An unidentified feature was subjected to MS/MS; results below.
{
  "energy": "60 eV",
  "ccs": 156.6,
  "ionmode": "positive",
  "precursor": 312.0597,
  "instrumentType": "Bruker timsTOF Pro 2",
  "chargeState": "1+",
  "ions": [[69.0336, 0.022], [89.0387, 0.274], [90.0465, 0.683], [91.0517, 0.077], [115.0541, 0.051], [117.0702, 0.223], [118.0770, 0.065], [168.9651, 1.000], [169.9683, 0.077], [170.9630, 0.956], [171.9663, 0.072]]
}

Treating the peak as [M+H]+ leaves a neutral of 312.0597 - 1.0073 = 311.0524 Da.
Elemental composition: C14H18BrNO2, +1.1 ppm, RDBE 6.
Interpreting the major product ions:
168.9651 C7H6Br+, loss of C7H13NO2
117.0702 C9H9+, loss of C5H10BrNO2
115.0541 C9H7+, loss of C5H12BrNO2
90.0465 C7H6+, loss of C7H13BrNO2
89.0387 C7H5+, loss of C7H14BrNO2
Proposed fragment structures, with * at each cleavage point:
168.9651 *Cc1ccccc1Br
117.0702 *c1ccccc1CC(*)C
115.0541 *c1ccccc1CC(*)C
90.0465 *Cc1ccccc1*
Final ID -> c1cccc(Br)c1CC(C)NC(=O)C1CCOC1 | C14H18BrNO2
